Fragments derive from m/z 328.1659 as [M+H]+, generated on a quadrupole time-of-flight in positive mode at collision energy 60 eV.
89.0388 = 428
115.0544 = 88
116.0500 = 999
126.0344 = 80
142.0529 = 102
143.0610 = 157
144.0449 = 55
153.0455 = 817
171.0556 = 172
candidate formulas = C18H21N3O3 (+1.0 ppm), C15H28ClF2NS (-3.9 ppm), C16H18FN7 (-6.6 ppm), C11H26N3O6P (+8.3 ppm); 37 CHNOPSFCl formulas within 10 ppm
formula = C18H21N3O3
fragments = 171.0556 C10H7N2O+; 153.0455 C10H5N2+; 143.0610 C9H7N2+; 116.0500 C8H6N+; 89.0388 C7H5+
smiles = O=C(c1ccccc1-c1cn[nH]c1)N1CCOC(C2CCCO2)C1
